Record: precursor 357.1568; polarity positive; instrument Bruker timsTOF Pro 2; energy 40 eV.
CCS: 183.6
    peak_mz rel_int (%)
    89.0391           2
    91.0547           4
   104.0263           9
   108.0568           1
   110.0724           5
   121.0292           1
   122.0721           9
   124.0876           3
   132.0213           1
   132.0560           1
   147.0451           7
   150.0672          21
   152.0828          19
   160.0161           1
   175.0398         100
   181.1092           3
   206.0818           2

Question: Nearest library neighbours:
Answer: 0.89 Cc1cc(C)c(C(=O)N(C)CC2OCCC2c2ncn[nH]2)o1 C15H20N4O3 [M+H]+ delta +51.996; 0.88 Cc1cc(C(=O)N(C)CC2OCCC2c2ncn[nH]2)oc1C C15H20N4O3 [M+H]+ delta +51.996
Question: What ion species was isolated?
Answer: [M+H]+
Question: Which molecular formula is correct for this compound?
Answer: C18H20N4O4
Question: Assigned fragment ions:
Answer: 175.0398 C10H7O3+, 152.0828 C7H10N3O+, 150.0672 C7H8N3O+, 147.0451 C9H7O2+, 122.0721 C6H8N3+, 110.0724 C5H8N3+, 104.0263 C5H2N3+, 91.0547 C7H7+
Question: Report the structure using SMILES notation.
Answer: [nH]1ncnc1C1CCOC1CN(C)C(=O)c1oc2ccccc2c1OC
